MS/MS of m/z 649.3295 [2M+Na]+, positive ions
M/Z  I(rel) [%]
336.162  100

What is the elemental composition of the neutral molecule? C16H27NO3S. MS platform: Bruker timsTOF Pro 2. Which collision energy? stepped 20/40/60 eV. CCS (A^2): 255.8.
